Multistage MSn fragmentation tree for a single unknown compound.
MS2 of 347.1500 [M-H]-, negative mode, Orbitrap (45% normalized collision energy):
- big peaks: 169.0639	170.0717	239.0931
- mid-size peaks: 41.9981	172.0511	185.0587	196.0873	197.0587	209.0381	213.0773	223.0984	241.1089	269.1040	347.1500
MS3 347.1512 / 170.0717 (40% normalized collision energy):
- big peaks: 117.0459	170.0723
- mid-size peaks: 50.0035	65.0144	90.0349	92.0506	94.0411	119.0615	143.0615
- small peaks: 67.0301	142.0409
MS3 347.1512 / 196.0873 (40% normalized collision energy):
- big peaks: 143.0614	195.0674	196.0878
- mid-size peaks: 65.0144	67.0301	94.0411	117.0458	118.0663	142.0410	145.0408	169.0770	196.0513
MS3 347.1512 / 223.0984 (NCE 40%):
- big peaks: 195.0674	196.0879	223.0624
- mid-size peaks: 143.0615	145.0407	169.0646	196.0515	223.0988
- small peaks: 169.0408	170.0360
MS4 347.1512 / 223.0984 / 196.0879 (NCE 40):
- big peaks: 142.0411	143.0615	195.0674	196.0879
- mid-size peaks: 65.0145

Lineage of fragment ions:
C20H19N4O2-, minus C10H11NO2 gives C10H8N3-
C20H19N4O2-, minus C7H8O2 gives C13H11N4-, minus CHN gives C12H10N3-
Formula: C20H20N4O2
Smiles: CC(NC(=O)c1ccc(Nc2ncccn2)cc1)C(O)c1ccccc1
